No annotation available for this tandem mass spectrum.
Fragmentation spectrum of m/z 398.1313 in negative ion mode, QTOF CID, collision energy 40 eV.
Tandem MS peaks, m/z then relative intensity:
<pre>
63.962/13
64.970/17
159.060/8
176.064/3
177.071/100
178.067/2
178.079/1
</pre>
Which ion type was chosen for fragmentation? [M-H]-. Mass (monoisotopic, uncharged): 399.1383. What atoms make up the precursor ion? C18H25ClN3O3S-. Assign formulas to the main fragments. 177.071 C6H13N2O2S-, 64.970 HO2S-, 63.962 O2S-. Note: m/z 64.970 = HO2S-. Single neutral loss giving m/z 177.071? C12H12ClNO. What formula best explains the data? C18H26ClN3O3S. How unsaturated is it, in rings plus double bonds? 7. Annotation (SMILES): CN1CCC(NS(=O)(=O)C2CCCN(C(=O)c3cccc(Cl)c3)C2)CC1.
